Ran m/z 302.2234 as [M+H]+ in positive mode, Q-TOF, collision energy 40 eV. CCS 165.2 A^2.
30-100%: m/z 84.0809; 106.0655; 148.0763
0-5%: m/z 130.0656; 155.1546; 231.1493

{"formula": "C18H27N3O", "smiles": "CC(=O)Nc1ccccc1CN1CCCC1CN1CCCC1"}
